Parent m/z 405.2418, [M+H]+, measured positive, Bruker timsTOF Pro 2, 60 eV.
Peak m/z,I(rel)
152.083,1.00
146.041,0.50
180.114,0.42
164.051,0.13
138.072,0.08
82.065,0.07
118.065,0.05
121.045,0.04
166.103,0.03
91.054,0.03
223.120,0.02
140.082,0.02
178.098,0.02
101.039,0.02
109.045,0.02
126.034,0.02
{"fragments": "164.051 C9H7FNO+; 146.041 C9H5FN+; 138.072 C8H9FN+; 121.045 C8H6F+; 118.065 C8H8N+", "diagnostic_ions": "91.054 = benzyl/tropylium", "formula": "C20H29FN6O2", "groups": "tertiary amine; urea; benzene ring; aryl fluoride", "smiles": "CN(C)C(CNC(=O)NCCCn1nc2n(c1=O)CCCC2)c1cccc(F)c1"}
